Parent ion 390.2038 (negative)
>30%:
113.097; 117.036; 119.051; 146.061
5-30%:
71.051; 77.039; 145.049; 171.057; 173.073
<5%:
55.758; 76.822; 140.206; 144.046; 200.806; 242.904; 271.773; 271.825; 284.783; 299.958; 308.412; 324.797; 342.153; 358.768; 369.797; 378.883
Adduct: [M+HCOO]-
Formula: C19H27N3O3
Fragments: 173.073 C10H9N2O-, 171.057 C10H7N2O-, 146.061 C9H8NO-, 144.046 C9H6NO-, 113.097 C7H13O-, 77.039 C6H5-, 71.051 C4H7O-
Name: 3-(3-hydroxy-2,2,4-trimethylpentyl)-1-[(2-phenyl-1,3-oxazol-4-yl)methyl]urea
Smiles: CC(C)C(O)C(C)(C)CNC(=O)NCc1coc(-c2ccccc2)n1
Instrument: Bruker timsTOF Pro 2
Collision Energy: 60 eV
Ccs: 202.7
